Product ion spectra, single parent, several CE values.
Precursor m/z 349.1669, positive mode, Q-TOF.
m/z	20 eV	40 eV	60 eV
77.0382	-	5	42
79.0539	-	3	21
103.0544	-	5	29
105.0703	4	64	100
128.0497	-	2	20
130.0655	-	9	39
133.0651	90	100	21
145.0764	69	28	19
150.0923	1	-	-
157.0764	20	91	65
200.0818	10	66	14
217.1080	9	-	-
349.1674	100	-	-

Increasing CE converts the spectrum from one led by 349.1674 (C20H21N4O2+) to one led by 105.0703 (C8H9+).
How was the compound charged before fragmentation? [M+H]+. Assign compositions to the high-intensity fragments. 200.0818 C11H10N3O+, 157.0764 C10H9N2+, 145.0764 C9H9N2+, 133.0651 C9H9O+, 130.0655 C9H8N+, 128.0497 C9H6N+, 105.0703 C8H9+, 103.0544 C8H7+. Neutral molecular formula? C20H20N4O2. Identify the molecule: 1-(3,4-dihydro-2H-1-benzopyran-4-yl)-3-[(1-phenyl-1H-pyrazol-4-yl)methyl]urea. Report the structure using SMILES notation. O=C(NCc1cnn(-c2ccccc2)c1)NC1CCOc2ccccc21.
